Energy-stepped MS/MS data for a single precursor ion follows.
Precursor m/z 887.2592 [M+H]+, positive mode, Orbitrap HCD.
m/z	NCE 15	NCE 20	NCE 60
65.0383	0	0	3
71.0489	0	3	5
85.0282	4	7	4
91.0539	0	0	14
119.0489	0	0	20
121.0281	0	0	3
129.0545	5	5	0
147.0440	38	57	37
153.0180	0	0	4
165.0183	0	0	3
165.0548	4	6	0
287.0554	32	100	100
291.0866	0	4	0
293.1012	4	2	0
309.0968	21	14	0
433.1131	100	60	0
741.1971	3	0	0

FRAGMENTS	433.1131 C21H21O10+; 147.0440 C9H7O2+; 119.0489 C8H7O+; 91.0539 C7H7+
FORMULA	C42H46O21
SMILES	CC1OC(OCC2OC(Oc3c(-c4ccc(O)cc4)oc4cc(OC5OC(C)C(O)C(O)C5O)cc(O)c4c3=O)C(O)C(O)C2OC(=O)C=Cc2ccc(O)cc2)C(O)C(O)C1O
